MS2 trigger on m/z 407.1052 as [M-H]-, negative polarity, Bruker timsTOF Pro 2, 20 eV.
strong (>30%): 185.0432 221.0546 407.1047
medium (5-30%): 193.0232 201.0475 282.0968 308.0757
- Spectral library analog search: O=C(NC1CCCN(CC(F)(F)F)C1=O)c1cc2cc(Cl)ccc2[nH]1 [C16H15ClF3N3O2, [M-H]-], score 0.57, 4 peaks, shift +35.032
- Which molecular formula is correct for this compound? C20H19F3N2O2S
- Assigned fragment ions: 308.0757 C18H14NO2S-, 221.0546 C8H8F3N2O2-, 201.0475 C8H7F2N2O2-, 193.0232 C6H4F3N2O2-, 185.0432 C12H9S-
- Index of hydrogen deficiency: 11
- Name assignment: 1-{4H,5H-naphtho[1,2-b]thiophene-2-carbonyl}-N-(2,2,2-trifluoroethyl)pyrrolidine-2-carboxamide
- Deduced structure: O=C(NCC(F)(F)F)C1CCCN1C(=O)c1cc2c(s1)-c1ccccc1CC2
